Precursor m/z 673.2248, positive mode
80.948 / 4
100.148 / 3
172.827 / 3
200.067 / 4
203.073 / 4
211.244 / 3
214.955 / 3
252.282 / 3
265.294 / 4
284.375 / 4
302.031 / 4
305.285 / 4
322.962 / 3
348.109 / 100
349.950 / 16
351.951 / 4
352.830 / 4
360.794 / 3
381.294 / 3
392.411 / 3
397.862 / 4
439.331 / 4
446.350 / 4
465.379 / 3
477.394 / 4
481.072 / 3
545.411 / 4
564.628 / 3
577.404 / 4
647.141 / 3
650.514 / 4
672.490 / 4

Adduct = [2M+Na]+
Formula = C16H15N5O3
Precursor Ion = C32H30N10NaO6+
Name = 2-(3-{3-oxo-2H,3H-[1,2,4]triazolo[4,3-a]pyridin-2-yl}propanamido)benzamide
Smiles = NC(=O)c1ccccc1NC(=O)CCn1nc2ccccn2c1=O
Instrument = Bruker timsTOF Pro 2
Collision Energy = stepped 20/40/60 eV
Ccs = 238.0
